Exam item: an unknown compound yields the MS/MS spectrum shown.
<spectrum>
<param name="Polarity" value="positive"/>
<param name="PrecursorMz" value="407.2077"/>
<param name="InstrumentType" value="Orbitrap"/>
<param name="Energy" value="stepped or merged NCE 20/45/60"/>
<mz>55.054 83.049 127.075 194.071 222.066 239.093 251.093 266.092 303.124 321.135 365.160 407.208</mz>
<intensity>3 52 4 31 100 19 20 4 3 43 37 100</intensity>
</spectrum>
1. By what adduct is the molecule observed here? [M+H]+
2. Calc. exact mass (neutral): 406.2005
3. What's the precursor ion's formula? C23H27N4O3+
4. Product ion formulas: 365.160 C20H21N4O3+, 321.135 C18H17N4O2+, 222.066 C13H8N3O+, 194.071 C12H8N3+, 83.049 C5H7O+
5. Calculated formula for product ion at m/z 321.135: C18H17N4O2+
6. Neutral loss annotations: C3H6 (propene) to 365.160
7. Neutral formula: C23H26N4O3
8. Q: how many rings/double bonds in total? 13
9. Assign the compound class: Organoheterocyclic compounds / Piperidines
10. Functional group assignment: amide, benzene ring, pyridine, piperidine, imidazole
11. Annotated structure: c1ccc(C(=O)N2CCC3(CC2)OCCO3)cc1-c1nc2cccnc2n1C(C)C
